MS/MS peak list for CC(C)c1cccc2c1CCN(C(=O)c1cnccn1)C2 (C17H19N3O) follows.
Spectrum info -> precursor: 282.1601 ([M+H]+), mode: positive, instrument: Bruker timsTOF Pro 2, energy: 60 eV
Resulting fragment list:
77.0391	0.13
79.0296	0.67
91.0547	0.57
105.0703	0.38
115.0545	0.62
116.0619	0.22
117.0693	0.24
119.0861	0.14
127.0547	0.13
128.0625	0.43
129.0702	1.00
143.0855	0.14
